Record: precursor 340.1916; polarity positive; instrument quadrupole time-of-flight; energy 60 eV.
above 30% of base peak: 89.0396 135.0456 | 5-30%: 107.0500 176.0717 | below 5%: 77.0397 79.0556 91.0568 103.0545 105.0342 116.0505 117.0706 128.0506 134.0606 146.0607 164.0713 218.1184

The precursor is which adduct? [M+H]+. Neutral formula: C21H25NO3. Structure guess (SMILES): Cc1cccc(C)c1OC1CCN(C(=O)c2cccc(CO)c2)CC1.
